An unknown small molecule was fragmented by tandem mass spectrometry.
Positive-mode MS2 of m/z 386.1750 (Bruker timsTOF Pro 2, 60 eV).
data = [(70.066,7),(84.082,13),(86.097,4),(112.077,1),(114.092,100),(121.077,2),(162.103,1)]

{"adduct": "[M+H]+", "formula": "C20H24ClN5O", "smiles": "Cc1cc(NCCN2CCOCC2)n2nc(-c3ccc(Cl)cc3)c(C)c2n1"}
